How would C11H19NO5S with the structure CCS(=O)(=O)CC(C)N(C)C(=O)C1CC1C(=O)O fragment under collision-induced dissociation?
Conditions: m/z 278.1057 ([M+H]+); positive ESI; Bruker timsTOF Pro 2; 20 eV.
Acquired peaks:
strong (>30%): 166.090 184.097 260.096
medium (5-30%): 113.024 126.056 135.048
weak (<5%): 77.006 79.022 278.107
